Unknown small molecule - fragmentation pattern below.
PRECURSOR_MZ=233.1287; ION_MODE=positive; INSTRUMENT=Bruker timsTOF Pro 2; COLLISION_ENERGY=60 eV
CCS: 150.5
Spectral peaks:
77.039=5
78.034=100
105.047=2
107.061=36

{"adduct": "[M+H-H2O]+", "formula": "C13H18N2O3", "groups": "carboxylic acid; aniline nitrogen; pyridine", "smiles": "O=C(O)C(CNc1ccccn1)C1CCOCC1"}
